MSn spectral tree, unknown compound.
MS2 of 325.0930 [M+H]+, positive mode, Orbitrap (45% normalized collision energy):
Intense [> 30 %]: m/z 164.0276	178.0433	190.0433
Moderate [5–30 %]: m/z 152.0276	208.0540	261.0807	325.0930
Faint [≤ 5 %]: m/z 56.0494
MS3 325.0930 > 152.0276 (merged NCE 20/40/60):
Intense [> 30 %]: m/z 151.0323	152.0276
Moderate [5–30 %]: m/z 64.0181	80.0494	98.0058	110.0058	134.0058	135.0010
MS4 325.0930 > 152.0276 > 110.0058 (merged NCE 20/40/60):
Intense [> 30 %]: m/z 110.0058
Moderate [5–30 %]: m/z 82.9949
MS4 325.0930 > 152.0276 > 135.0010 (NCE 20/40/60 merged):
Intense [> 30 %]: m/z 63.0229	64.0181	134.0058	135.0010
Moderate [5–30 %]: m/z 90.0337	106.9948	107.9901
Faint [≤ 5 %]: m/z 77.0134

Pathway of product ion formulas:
C14H15F2N4OS+ -(C8H9F2NO)-> C6H6N3S+ -(CH2N2)-> C5H4NS+
C14H15F2N4OS+ -(C8H9F2NO)-> C6H6N3S+ -(H3N)-> C6H3N2S+
- Proposed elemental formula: C14H14F2N4OS
- Resolved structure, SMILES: O=C(NC1CN(c2ncnc3ccsc23)C1)C1CC(F)(F)C1
